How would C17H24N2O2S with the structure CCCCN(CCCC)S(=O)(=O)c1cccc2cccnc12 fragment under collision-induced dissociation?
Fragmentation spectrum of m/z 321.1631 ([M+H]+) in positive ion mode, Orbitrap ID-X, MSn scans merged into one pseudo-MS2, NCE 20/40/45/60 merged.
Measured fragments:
strong (>30%): 321.1632 146.0598 128.0493
medium (5-30%): 210.0219 192.0112 128.1431 86.0961 75.0228
